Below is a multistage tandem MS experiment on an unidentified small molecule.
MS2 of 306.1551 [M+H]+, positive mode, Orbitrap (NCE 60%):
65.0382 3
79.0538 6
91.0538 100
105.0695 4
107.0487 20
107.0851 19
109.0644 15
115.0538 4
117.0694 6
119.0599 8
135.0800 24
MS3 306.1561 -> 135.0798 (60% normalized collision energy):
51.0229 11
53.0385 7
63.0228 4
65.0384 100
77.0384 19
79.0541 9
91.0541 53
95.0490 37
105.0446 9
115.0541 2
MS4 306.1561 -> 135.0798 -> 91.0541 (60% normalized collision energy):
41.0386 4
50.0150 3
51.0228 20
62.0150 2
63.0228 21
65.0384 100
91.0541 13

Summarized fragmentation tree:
C14H20N5O3+ -(C5H9N5O2)-> C9H11O+ -(C2H4O)-> C7H7+
{"formula": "C14H19N5O3", "smiles": "CCOc1ccccc1CNCCNC(=O)c1nonc1N", "name": "4-amino-N-{2-[(2-ethoxybenzyl)amino]ethyl}-1,2,5-oxadiazole-3-carboxamide"}
